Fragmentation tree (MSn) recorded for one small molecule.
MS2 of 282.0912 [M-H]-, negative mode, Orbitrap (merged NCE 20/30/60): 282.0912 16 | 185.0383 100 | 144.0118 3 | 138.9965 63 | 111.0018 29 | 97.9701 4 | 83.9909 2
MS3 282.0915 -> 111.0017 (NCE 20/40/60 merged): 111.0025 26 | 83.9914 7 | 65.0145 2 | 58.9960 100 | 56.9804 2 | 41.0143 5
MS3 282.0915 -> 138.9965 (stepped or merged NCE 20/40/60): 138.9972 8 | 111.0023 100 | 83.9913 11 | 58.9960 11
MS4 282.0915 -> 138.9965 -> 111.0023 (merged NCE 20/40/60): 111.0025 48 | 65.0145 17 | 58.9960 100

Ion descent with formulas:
C12H16N3O3S- -(C8H13NO3)-> C4H3N2S-
C12H16N3O3S- -(C7H13NO2)-> C5H3N2OS- -(CO)-> C4H3N2S-
{"formula": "C12H17N3O3S", "smiles": "C1CC1CNC(=O)Nc1nc(C)c(C(=O)OCC)s1"}
